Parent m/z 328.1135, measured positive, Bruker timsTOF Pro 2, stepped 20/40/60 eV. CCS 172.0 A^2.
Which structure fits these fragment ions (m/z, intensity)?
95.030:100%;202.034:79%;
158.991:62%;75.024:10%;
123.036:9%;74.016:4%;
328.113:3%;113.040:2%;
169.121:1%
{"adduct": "[M+H]+", "formula": "C14H18FN3O3S", "precursor_ion": "C14H19FN3O3S+", "smiles": "CN(Cc1noc(C(C)(C)C)n1)S(=O)(=O)c1ccc(F)cc1"}
